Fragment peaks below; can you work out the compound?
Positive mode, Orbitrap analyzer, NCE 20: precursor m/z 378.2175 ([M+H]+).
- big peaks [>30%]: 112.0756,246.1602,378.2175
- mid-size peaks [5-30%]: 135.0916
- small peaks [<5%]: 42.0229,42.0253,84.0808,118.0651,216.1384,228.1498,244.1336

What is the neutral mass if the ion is [M+H]+? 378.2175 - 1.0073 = 377.2102 Da.
21 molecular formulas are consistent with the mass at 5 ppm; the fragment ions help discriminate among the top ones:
C23H27N3O2 -0.3 ppm, 98%
C14H29FN7O2P -0.6 ppm, 98%
C13H25F2N9O2 +0.8 ppm, 98%
C20H28FN3O3 -3.3 ppm, 98%
C16H24FN9O +3.8 ppm, 96%
Tied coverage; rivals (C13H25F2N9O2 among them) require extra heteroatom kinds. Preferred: C23H27N3O2, -0.3 ppm, RDBE 12.
Can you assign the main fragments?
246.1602 C14H20N3O+, loss of C9H8O
135.0916 C8H11N2+, loss of C15H17NO2
118.0651 C8H8N+, loss of C15H20N2O2
112.0756 C6H10NO+, loss of C17H18N2O
Putative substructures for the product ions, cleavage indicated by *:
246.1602 *N1CCC(C(=O)NC2CC2c2cccnc2)CC1
135.0916 *NC1CC1c1cccnc1
118.0651 *C1CC1c1cccnc1
Structure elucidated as c1(CCC(=O)N2CCC(C(=O)NC3CC3c3cccnc3)CC2)ccccc1; its formula is C23H27N3O2.
